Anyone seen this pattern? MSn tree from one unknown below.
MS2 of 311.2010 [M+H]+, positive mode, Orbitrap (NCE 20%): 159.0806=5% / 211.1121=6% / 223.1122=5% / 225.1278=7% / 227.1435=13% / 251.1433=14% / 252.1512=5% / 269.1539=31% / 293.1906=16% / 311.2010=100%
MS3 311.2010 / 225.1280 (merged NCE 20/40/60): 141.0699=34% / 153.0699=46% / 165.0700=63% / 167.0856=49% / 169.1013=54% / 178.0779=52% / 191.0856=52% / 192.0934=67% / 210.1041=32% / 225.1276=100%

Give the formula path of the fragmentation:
C21H27O2+, minus C5H10O gives C16H17O+
What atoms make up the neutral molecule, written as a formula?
C21H26O2
Proposed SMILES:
C=CCC1(O)CCC2C3CCC4=CC(=O)CCC4=C3C=CC21C
Identity:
Altrenogest
